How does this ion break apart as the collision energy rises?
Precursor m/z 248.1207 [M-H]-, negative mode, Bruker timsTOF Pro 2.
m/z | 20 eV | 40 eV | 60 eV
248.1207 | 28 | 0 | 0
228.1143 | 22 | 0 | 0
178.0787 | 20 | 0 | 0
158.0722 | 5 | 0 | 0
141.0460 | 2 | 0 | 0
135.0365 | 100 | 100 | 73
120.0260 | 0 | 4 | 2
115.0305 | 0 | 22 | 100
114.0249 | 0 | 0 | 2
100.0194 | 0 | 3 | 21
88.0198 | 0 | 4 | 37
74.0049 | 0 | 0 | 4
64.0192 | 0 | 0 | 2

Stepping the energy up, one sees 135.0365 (C7H4FN2-) lose its lead to 115.0305 (C7H3N2-).
fragments	228.1143 C13H14N3O-; 178.0787 C9H9FN3-; 135.0365 C7H4FN2-; 115.0305 C7H3N2-; 100.0194 C7H2N-; 88.0198 C6H2N-
formula	C13H16FN3O
smiles	CC(C)C(=O)NCCNc1ccc(C#N)cc1F
